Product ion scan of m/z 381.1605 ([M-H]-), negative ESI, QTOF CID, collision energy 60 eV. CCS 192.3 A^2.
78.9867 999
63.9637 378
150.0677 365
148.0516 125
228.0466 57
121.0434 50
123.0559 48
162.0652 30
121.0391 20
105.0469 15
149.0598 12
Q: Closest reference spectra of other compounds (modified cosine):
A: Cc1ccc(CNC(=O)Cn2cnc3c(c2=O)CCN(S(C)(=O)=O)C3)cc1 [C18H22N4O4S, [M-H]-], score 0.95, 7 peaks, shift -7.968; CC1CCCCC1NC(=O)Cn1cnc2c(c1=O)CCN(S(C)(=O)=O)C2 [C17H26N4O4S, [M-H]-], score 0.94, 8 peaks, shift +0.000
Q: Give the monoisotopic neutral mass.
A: 382.1675
Q: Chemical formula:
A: C17H26N4O4S
Q: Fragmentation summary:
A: 150.0677 C7H8N3O-, 148.0516 C7H6N3O-, 123.0559 C6H7N2O-, 78.9867 CH3O2S-, 63.9637 O2S-
Q: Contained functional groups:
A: amide, sulfonamide, pyrimidine
Q: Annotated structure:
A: CC1CCC(NC(=O)Cn2cnc3c(c2=O)CCN(S(C)(=O)=O)C3)CC1
Q: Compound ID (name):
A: 2-{7-methanesulfonyl-4-oxo-3H,4H,5H,6H,7H,8H-pyrido[3,4-d]pyrimidin-3-yl}-N-(4-methylcyclohexyl)acetamide
